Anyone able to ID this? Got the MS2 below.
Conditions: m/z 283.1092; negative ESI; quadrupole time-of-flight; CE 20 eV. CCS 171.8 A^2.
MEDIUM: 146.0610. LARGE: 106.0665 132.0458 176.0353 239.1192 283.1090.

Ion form [M-H]-; neutral M computed as 283.1092 + 1.0073 = 284.1165.
10 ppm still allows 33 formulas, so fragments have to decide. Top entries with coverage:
C7H18FN6O3P +1.0 ppm, 100%
C16H16N2O3 +1.4 ppm, 100%
C13H17FN2O4 -2.7 ppm, 100%
C10H17N6O2P +5.0 ppm, 85%
Fragment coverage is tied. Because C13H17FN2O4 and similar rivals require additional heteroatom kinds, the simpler C16H16N2O3 is chosen (+1.4 ppm; RDBE 10).
My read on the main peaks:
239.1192 C15H15N2O-, loss of carbon dioxide (CO2)
176.0353 C9H6NO3-, loss of C7H9N
146.0610 C9H8NO-, loss of C7H7NO2
132.0458 C8H6NO-, loss of C8H9NO2
106.0665 C7H8N-, loss of C9H7NO3
Rough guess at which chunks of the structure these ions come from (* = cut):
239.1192 *c1ccc(NC(=O)Cc2ccc(C)nc2)cc1C
176.0353 *C(=O)Nc1ccc(C(=O)O)c(C)c1
146.0610 *CC(=O)Nc1ccc(*)c(C)c1
132.0458 *C(=O)Cc1ccc(C)nc1
Formula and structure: C16H16N2O3; Cc1ccc(CC(=O)Nc2ccc(C(=O)O)c(C)c2)cn1
